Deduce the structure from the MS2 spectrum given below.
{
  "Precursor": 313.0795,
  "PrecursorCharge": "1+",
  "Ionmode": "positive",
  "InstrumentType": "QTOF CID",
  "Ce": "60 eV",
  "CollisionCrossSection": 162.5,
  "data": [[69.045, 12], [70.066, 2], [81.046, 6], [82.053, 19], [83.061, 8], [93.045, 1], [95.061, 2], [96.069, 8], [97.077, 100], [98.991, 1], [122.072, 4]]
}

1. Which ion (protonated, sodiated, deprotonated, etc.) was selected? [M+H]+
2. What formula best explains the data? C12H16N4O2S2
3. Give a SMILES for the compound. CN1CCN(S(=O)(=O)c2cccs2)CC1c1ncc[nH]1
